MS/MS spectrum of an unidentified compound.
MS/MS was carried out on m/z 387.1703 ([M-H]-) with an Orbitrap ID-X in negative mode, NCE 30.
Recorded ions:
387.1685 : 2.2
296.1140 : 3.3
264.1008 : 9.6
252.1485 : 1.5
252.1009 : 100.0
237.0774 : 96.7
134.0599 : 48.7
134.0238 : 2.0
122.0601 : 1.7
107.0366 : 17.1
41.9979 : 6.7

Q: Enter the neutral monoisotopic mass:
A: 388.1787
Q: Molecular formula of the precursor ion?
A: C24H23N2O3-
Q: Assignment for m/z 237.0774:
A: C15H11NO2-
Q: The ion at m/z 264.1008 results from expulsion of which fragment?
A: C7H9NO
Q: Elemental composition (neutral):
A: C24H24N2O3
Q: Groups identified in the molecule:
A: amide; methoxy; benzene ring
Q: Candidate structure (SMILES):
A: COc1ccc(NC(=O)C(Cc2ccccc2)NC(=O)c2ccc(C)cc2)cc1
